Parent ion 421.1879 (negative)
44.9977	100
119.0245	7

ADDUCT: [M+HCOO]-
FORMULA: C22H24N4O2
FRAGMENTS: 119.0245 C6H3N2O-
NAME: 3-[(5-cyanopyridin-2-yl)oxy]-N-[cyclobutyl(phenyl)methyl]pyrrolidine-1-carboxamide
SMILES: N#Cc1ccc(OC2CCN(C(=O)NC(c3ccccc3)C3CCC3)C2)nc1
INSTRUMENT: Orbitrap ID-X
COLLISION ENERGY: NCE 15/20/60 merged
